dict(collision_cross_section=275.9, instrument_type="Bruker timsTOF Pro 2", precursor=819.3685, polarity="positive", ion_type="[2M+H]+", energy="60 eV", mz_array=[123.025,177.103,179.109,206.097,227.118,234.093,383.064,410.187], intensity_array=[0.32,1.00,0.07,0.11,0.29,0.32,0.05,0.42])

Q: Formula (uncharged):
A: C23H24FN3O3
Q: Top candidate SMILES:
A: O=C(Nc1ccc(N2CCCC2=O)cc1)C1CCN(C(=O)c2ccc(F)cc2)CC1
